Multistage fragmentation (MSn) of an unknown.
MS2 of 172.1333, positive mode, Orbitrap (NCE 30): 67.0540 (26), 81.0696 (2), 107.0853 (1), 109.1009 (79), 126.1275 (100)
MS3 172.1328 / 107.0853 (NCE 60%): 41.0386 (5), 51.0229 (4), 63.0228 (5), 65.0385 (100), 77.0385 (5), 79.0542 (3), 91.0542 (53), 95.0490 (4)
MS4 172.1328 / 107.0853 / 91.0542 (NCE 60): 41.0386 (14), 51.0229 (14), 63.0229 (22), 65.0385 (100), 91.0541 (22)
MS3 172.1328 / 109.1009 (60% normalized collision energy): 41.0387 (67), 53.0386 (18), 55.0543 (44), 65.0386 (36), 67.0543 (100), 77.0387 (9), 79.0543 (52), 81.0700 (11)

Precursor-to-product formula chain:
C9H18NO2+, minus CH7NO2 gives C8H11+, minus CH4 gives C7H7+
C9H18NO2+, minus CH5NO2 gives C8H13+
Adduct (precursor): [M+H]+. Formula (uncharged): C9H17NO2. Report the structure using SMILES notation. C1CCC(C)CC1C(N)C(=O)O.
